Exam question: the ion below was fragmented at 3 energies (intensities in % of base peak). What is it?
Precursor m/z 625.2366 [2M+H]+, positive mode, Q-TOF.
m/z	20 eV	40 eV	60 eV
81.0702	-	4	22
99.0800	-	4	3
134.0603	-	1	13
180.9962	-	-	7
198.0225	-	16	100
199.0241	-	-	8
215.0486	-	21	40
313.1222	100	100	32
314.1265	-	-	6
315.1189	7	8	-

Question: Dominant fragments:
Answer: 215.0486 C8H11N2O3S+, 198.0225 C8H8NO3S+, 134.0603 C8H8NO+, 81.0702 C6H9+
Question: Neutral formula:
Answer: C14H20N2O4S
Question: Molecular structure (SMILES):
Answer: Cc1ccc(S(N)(=O)=O)c(C(=O)NC2CCCOCC2)c1
